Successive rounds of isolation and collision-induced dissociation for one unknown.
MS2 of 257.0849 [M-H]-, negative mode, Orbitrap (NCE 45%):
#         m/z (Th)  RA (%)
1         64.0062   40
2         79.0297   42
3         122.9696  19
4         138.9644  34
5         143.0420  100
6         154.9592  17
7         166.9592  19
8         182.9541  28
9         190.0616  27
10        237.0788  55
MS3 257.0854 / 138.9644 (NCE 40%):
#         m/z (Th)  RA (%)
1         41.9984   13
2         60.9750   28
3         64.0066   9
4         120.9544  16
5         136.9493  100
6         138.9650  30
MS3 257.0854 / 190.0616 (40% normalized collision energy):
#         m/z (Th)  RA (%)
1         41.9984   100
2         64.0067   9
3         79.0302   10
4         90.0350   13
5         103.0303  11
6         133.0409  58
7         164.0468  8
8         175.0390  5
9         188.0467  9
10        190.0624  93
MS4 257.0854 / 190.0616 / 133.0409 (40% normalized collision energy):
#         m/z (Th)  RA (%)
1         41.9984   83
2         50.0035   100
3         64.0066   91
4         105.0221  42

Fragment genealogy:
C10H11F2N4O2-, minus CH3F2N gives C9H8N3O2-, minus C2H3NO gives C7H5N2O-
{"formula": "C10H12F2N4O2", "smiles": "Cn1c(NCC(C)(F)F)c(C#N)c(=O)n(C)c1=O"}
